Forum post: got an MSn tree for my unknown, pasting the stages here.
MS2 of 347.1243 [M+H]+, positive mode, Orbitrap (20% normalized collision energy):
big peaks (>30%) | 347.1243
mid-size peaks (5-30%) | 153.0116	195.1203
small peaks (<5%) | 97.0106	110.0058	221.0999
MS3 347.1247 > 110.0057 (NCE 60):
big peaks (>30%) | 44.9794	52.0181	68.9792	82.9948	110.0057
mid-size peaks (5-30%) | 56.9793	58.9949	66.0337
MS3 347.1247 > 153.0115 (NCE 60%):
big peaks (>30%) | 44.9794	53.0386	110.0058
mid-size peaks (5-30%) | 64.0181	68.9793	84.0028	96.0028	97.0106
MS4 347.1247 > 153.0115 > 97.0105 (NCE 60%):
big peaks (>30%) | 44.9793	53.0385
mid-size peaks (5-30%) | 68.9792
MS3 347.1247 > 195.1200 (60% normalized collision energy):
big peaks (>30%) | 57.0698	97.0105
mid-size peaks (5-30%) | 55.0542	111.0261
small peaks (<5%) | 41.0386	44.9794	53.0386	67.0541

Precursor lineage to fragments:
C18H23N2OS2+ -(C13H19NOS)-> C5H4NS+
C18H23N2OS2+ -(C12H18S)-> C6H5N2OS+ -(CN2O)-> C5H5S+
C18H23N2OS2+ -(C6H4N2OS)-> C12H19S+
formula	C18H22N2OS2
smiles	CC(C)(C)C1CCc2c(C(=O)NN=Cc3cccs3)csc2C1
